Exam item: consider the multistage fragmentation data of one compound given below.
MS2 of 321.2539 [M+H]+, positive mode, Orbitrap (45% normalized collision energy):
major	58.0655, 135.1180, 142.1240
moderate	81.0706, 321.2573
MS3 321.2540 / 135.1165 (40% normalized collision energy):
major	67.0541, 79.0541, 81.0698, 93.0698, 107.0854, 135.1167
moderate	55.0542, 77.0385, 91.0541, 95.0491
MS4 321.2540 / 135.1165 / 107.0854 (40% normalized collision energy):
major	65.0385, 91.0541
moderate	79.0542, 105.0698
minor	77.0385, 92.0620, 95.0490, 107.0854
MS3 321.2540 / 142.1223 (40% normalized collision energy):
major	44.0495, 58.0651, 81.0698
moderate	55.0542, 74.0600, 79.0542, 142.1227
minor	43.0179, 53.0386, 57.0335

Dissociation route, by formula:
C19H33N2O2+, minus C9H18N2O2 gives C10H15+, minus C2H4 gives C8H11+
C19H33N2O2+, minus C11H17NO gives C8H16NO+
formula: C19H32N2O2
smiles: CN(CC(=O)NC12CC3CC(CC(C3)C1)C2)CC1CCCC1O
